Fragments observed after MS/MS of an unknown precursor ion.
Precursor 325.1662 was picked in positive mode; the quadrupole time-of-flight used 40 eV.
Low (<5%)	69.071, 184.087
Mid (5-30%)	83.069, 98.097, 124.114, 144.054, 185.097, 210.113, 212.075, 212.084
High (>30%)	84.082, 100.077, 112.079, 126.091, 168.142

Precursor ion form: [M+H]+. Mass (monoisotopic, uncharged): 324.1586. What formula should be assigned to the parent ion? C18H21N4O2+. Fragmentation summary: 212.084 C12H10N3O+; 112.079 C6H10NO+; 100.077 C5H10NO+; 98.097 C6H12N+; 84.082 C5H10N+. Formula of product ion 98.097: C6H12N+. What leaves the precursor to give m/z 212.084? C6H11NO. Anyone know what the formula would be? C18H20N4O2. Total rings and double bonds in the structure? 11. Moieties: amide; benzene ring. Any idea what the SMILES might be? O=C(NC1CC2CCC1O2)c1ccc(-c2nc(C3CC3)n[nH]2)cc1.
